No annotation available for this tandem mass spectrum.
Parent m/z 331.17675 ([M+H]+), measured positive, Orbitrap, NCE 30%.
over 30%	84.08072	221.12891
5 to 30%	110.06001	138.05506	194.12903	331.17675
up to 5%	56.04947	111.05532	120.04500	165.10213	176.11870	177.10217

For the [M+H]+ case the neutral comes to 331.17675 - 1.0073 = 330.1695 Da.
Accurate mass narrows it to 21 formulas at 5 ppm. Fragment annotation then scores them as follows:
C17H22N4O3 +0.9 ppm, 100%
C14H23FN4O4 -2.6 ppm, 100%
C12H23ClN8O +3.4 ppm, 100%
C11H23N8O2P +4.0 ppm, 100%
Result: C17H22N4O3 (+0.9 ppm, RDBE 9). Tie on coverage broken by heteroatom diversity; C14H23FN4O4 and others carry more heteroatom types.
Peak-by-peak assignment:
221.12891 C12H17N2O2+, loss of C5H6N2O
194.12903 C10H16N3O+, loss of C7H7NO2
138.05506 C7H8NO2+, loss of C10H15N3O
111.05532 C5H7N2O+, loss of C12H16N2O2
110.06001 C6H8NO+, loss of C11H15N3O2
84.08072 C5H10N+, loss of C12H13N3O3
56.04947 C3H6N+, loss of C14H17N3O3
Q: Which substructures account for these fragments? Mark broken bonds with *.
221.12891 *CC1CCN(C(=O)Cc2c(C)noc2C)C1
194.12903 *N1CCC(COc2ccc(C)nn2)C1
138.05506 *C(=O)Cc1c(C)noc1C
111.05532 *Oc1ccc(C)nn1
The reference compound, Cc1ccc(OCC2CCN(C(=O)Cc3c(C)noc3C)C2)nn1, has the formula C17H22N4O3.
